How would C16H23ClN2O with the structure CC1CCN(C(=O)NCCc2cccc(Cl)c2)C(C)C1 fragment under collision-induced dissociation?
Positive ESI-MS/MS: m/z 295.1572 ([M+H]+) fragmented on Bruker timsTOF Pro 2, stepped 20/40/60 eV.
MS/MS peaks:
above 30% of base peak: 114.128
5-30%: 295.158	140.108	103.055
below 5%: 139.032	77.039	97.102
Collision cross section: 166.0
